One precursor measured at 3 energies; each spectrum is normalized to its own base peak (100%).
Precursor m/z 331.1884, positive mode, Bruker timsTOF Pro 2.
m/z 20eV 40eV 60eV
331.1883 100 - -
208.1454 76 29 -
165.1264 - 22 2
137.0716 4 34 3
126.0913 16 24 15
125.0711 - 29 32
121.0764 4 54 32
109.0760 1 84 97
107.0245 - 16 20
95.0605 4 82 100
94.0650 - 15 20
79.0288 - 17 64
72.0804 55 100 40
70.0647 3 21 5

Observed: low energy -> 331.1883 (C16H23N6O2+) base peak; high energy -> 95.0605 (C5H7N2+) base peak.
Adduct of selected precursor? [M+H]+
Interpreted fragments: 208.1454 C11H18N3O+, 137.0716 C7H9N2O+, 126.0913 C7H12NO+, 125.0711 C6H9N2O+, 121.0764 C7H9N2+, 109.0760 C6H9N2+, 107.0245 C5H3N2O+, 95.0605 C5H7N2+
Empirical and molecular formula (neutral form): C16H22N6O2
Assigned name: N-{[(2S,3S)-4-ethyl-3-(1-methyl-1H-pyrazol-4-yl)morpholin-2-yl]methyl}pyrazine-2-carboxamide
Deduced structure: CCN1CCOC(CNC(=O)c2cnccn2)C1c1cnn(C)c1
